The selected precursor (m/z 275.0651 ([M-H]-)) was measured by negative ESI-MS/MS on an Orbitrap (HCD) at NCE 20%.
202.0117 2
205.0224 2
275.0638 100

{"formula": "C11H11F3N2O3", "groups": "amide; nitro; benzene ring; trifluoromethyl", "smiles": "CC(C)C(=O)Nc1ccc([N+](=O)[O-])c(C(F)(F)F)c1", "name": "flutamide"}
